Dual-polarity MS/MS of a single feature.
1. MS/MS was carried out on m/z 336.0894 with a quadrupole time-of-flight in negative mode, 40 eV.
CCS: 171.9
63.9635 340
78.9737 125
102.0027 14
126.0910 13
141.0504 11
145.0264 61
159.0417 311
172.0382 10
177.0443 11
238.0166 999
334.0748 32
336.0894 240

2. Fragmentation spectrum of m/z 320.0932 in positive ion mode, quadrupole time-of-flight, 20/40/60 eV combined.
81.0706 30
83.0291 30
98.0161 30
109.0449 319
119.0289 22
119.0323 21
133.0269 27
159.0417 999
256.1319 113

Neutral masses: 337.0967 from 336.0894 as [M-H]-; 337.0965 from 320.0932 as [M+H-H2O]+.
FORMULA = C14H18F3NO3S
FRAGMENTS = from the [M+H-H2O]+ precursor, 159.0417 C8H6F3+, 109.0449 C7H6F+
SMILES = O=S(=O)(Cc1cccc(C(F)(F)F)c1)NC1CCCCC1O
NAME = N-[(1S,2S)-2-hydroxycyclohexyl]-1-[3-(trifluoromethyl)phenyl]methanesulfonamide
